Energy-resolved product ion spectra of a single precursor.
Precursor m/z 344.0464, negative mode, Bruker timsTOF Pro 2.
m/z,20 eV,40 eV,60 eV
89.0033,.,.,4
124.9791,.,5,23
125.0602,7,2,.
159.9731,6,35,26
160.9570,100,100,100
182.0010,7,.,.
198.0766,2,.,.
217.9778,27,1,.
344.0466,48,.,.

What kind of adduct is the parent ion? [M-H]-
Assign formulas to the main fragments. 217.9778 C8H6Cl2NO2-; 160.9570 C6H3Cl2O-; 124.9791 C6H2ClO-
Give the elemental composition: C15H17Cl2NO4
Q: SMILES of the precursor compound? C(=O)(O)C1CCC(NC(=O)COc2cc(Cl)ccc2Cl)CC1
